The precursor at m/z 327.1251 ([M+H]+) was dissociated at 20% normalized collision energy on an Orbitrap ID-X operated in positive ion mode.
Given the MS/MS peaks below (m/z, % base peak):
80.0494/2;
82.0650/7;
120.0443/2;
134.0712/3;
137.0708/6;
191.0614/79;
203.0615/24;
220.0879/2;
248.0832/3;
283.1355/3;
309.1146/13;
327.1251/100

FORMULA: C17H15FN4O2
GROUPS: amide, pyridine, pyrimidine, aryl fluoride
SMILES: O=C(Cn1cccc1)N1CCc2nc3ccc(F)cn3c(=O)c2C1
